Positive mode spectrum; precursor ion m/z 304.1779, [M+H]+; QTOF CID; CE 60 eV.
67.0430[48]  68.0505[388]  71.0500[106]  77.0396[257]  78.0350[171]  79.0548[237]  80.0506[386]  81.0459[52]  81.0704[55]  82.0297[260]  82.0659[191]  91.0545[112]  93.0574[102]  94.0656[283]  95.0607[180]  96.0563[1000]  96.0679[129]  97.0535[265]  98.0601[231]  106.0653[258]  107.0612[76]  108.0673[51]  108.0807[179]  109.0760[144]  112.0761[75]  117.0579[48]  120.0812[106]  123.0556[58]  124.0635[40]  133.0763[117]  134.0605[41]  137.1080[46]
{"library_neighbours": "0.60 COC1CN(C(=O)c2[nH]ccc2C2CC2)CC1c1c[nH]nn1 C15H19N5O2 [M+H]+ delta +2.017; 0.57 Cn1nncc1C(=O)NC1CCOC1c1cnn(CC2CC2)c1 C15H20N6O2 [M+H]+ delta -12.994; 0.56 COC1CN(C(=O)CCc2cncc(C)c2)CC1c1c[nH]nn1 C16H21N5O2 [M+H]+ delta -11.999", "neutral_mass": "303.1695", "candidate_formulas": "C15H21N5O2 (+3.6 ppm), C12H25ClF3N3 (+5.7 ppm), C12H25N5O2S (-7.5 ppm); 16 CHNOPSFCl formulas within 10 ppm", "formula": "C15H21N5O2", "precursor_ion": "C15H22N5O2+", "fragments": "106.0653 C7H8N+; 96.0563 C4H6N3+; 94.0656 C6H8N+; 80.0506 C5H6N+; 68.0505 C4H6N+", "name": "3-{[(2S,4R)-4-methoxy-1-[(1-methyl-1H-1,2,3-triazol-5-yl)methyl]pyrrolidin-2-yl]methoxy}pyridine", "smiles": "c1(CN2CC(OC)CC2COc2cccnc2)cnnn1C"}
